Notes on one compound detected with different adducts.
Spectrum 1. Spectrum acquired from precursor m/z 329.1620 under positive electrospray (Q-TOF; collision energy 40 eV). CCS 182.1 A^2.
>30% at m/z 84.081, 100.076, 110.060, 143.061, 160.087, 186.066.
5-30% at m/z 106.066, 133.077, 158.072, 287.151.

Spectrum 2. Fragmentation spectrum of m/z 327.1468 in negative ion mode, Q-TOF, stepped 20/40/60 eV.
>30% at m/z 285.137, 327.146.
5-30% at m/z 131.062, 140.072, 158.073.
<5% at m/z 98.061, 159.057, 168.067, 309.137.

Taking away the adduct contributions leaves 328.1547 from 329.1620 as [M+H]+, 328.1541 from 327.1468 as [M-H]-.
{"formula": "C17H20N4O3", "fragments": "from the [M+H]+ precursor, 186.066 C10H8N3O+, 160.087 C9H10N3+, 143.061 C9H7N2+, 110.060 C6H8NO+, 100.076 C5H10NO+", "smiles": "CC(=O)N1CCCC(O)(C(=O)Nc2cnn(-c3ccccc3)c2)C1"}
